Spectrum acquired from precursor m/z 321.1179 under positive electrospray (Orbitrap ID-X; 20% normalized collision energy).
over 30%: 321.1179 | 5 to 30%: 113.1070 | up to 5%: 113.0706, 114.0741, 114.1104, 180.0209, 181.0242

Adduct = [M+H]+
Formula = C18H16N4S
Smiles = Cc1cc(C)nc2c1sc1c(Nc3cccc(C)c3)ncnc12
